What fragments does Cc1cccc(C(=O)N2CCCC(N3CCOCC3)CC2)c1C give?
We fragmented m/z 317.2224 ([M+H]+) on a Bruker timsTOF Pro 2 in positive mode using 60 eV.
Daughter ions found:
ABUNDANT, >30%	105.071 / 133.066
LESS ABUNDANT, 5-30%	79.055 / 77.039 / 103.055
LOW ABUNDANCE, <5%	123.093
Ion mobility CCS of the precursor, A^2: 173.3
